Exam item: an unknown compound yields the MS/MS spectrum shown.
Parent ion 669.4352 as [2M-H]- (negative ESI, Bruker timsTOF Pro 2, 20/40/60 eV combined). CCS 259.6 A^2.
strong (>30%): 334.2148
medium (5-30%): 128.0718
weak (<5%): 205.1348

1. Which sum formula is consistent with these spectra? C18H29N3O3
2. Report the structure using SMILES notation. Cc1nn(CC(C)C)c(C)c1CCC(=O)N1CCCCC1C(=O)O
